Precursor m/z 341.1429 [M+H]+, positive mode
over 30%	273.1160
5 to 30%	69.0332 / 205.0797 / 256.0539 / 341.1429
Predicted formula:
C18H20N4OS
Formula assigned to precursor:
C18H21N4OS+
Structure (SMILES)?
Cc1cc(C)c2nc(N(CCn3cccn3)C(=O)C3CC3)sc2c1
MS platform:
Orbitrap ID-X
CE:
NCE 20%
